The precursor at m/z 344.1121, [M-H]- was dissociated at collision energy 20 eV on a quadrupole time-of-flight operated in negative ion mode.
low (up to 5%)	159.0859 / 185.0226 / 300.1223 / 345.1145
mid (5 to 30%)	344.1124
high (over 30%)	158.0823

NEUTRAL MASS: 345.1188
PRECURSOR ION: C16H17F3NO4-
NEUTRAL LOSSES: CO2 (carbon dioxide) to 300.1223
FORMULA: C16H18F3NO4
SMILES: O=C(O)CN(C(=O)Cc1ccccc1C(F)(F)F)C1CCOCC1
